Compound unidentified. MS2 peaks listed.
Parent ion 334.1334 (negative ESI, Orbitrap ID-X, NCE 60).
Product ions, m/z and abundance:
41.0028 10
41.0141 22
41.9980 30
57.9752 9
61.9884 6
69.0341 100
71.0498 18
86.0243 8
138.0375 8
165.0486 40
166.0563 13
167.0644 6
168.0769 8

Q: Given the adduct [M-H]-, what is the neutral mass? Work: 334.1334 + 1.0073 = 335.1407 Da.
For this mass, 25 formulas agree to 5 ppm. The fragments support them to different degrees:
C13H23FN3O4P -1.0 ppm, 91%
C14H23ClFN3O3 -1.6 ppm, 94%
C15H21N5O2S -2.7 ppm, 98%
C10H24F2N3O5P -4.4 ppm, 89%
Preferred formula C15H21N5O2S -- -2.7 ppm, RDBE 8, strongest fragment support.
Product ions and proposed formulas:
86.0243 C3H4NO2-, loss of C12H16N4S
71.0498 C4H7O-, loss of C11H13N5OS
69.0341 C4H5O-, loss of C11H15N5OS
41.9980 CNO-, loss of C14H20N4OS; cyanate
41.0028 C2HO-, loss of C13H19N5OS
In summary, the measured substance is NC(=O)C1(O)CCN(c2nn3cc(C4CCCC4)nc3s2)CC1, of composition C15H21N5O2S.
